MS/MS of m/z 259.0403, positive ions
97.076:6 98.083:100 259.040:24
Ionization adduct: [M+H]+
Formula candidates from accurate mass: C11H12Cl2N2O (+1.4 ppm), C9H10F4O2S (-2.9 ppm), C8H11N4O2PS (-3.9 ppm), C8H8FN4O3P (+4.7 ppm); 18 CHNOPSFCl formulas within 5 ppm
Which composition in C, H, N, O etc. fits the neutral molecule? C11H12Cl2N2O
Identify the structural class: Halobenzenes
Which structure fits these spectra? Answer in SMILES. CC(Oc1c(Cl)cccc1Cl)C1=NCCN1
Title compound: Lofexidine
Instrument: Orbitrap ID-X
Which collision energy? 20% (normalized)
